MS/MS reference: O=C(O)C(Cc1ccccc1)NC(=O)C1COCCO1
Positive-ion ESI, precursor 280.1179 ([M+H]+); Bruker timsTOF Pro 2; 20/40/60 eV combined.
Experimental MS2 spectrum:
234.1132 34
166.0868 9
120.0814 100
103.0548 20
93.0714 2
91.0549 3
87.0449 21
77.0396 4
